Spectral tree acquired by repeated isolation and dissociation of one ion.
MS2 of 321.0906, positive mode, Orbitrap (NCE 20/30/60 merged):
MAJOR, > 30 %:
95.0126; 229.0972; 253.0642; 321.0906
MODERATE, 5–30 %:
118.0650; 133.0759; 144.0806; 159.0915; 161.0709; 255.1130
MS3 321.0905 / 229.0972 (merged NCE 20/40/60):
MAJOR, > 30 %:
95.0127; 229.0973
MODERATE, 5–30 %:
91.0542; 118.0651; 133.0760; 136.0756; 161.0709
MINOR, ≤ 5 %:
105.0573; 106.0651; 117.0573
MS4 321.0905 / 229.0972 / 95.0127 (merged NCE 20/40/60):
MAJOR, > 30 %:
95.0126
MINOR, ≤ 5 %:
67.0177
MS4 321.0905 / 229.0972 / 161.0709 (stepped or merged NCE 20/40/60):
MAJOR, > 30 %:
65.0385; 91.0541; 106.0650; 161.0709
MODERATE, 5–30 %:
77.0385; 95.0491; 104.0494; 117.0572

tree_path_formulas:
C15H17N2O4S+, minus C2H4O2S gives C13H13N2O2+, minus C8H10N2 gives C5H3O2+
C15H17N2O4S+, minus C2H4O2S gives C13H13N2O2+, minus C4H4O gives C9H9N2O+
1. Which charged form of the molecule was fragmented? [M+H]+
2. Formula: C15H16N2O4S
3. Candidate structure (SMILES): o1cccc1C(=O)Nc1cc(N2CCCS2(=O)=O)ccc1C
